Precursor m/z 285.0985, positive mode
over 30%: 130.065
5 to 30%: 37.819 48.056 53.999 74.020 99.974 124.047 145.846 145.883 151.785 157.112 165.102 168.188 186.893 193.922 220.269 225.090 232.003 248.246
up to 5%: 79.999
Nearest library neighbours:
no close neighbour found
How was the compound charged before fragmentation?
[M+H]+
Possible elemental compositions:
C14H12N4O3 (+1.0 ppm), C12H14F2N4S (+1.8 ppm), C7H18ClN6O2P (-1.8 ppm), C8H18Cl2N6O (-2.4 ppm); 31 CHNOPSFCl formulas within 10 ppm
What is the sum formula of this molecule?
C14H12N4O3
Precursor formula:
C14H13N4O3+
What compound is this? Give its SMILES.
Cn1nncc1C=C(CC(=O)O)c1nc2ccccc2o1
Instrument:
Bruker timsTOF Pro 2
Collision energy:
40 eV
Collision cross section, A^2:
253.2
